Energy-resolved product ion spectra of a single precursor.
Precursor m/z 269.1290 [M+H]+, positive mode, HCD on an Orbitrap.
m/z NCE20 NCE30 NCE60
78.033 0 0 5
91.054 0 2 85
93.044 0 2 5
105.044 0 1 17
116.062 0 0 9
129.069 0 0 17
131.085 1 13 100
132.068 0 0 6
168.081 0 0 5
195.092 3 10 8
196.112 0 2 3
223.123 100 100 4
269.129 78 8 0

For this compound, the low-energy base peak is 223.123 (C15H15N2+) and the high-energy base peak is 131.085 (C10H11+).
{"fragments": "223.123 C15H15N2+, 195.092 C13H11N2+, 131.085 C10H11+, 129.069 C10H9+, 105.044 C6H5N2+, 91.054 C7H7+", "formula": "C16H16N2O2", "smiles": "O=C(O)c1cccc(N2CCC(c3ccccc3)C2)n1"}
